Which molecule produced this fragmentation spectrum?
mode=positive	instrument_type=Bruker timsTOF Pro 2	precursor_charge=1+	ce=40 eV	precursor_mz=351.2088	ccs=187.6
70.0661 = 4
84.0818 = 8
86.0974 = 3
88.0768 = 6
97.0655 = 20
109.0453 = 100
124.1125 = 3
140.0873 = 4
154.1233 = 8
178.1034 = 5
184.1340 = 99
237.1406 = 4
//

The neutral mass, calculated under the [M+H]+ assumption, is 351.2088 - 1.0073 = 350.2015 Da.
formula_candidates=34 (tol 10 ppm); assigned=C19H27FN2O3; error=+2.7 ppm; rdbe=7
Fragments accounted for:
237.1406 C13H18FN2O+, loss of C6H10O2
184.1340 C10H18NO2+, loss of C9H10FNO
154.1233 C9H16NO+, loss of C10H12FNO2
140.0873 C8H11FN+, loss of C11H17NO3
109.0453 C7H6F+, loss of C12H22N2O3; fluorobenzyl
97.0655 C6H9O+, loss of C13H19FN2O2
88.0768 C4H10NO+, loss of C15H18FNO2
84.0818 C5H10N+, loss of C14H18FNO3
70.0661 C4H8N+, loss of C15H20FNO3
Substructures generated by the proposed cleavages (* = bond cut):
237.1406 *C(C)CN(*)CC(=O)N(C)Cc1ccc(F)cc1
184.1340 *CN1CC(C)OC2(CCOCC2)C1
140.0873 *N(C)Cc1ccc(F)cc1
109.0453 *Cc1ccc(F)cc1
Spectrum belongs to N-[(4-fluorophenyl)methyl]-N-methyl-2-{2-methyl-1,9-dioxa-4-azaspiro[5.5]undecan-4-yl}acetamide (C19H27FN2O3); structure given as CC1CN(CC(=O)N(C)Cc2ccc(F)cc2)CC2(CCOCC2)O1.
